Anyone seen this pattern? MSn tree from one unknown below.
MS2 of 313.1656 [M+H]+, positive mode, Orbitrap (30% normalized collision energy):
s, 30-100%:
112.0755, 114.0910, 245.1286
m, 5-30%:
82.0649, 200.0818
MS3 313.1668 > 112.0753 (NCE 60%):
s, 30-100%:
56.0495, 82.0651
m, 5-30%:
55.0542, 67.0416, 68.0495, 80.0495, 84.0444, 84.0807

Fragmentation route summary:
C17H21N4O2+ -(C11H11N3O)-> C6H10NO+
1. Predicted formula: C17H20N4O2
2. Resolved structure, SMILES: O=C(Nc1cccc(Cn2cccn2)c1)N1C2CCC1COC2
